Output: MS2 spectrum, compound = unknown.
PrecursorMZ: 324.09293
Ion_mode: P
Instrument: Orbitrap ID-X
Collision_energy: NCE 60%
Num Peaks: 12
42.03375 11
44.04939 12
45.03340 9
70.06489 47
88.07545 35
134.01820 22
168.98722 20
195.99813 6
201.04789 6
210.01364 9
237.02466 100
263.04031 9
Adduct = [M+H]+
Neutral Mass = 323.0859
Precursor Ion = C15H19ClN3OS+
Fragments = 237.02466 C11H10ClN2S+, 88.07545 C4H10NO+, 70.06489 C4H8N+
Formula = C15H18ClN3OS
Rdbe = 8
Groups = alcohol, tertiary amine, aniline nitrogen, benzene ring, piperazine, thiazole, aryl chloride
Smiles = c1(-c2csc(N3CCN(CCO)CC3)n2)ccc(Cl)cc1
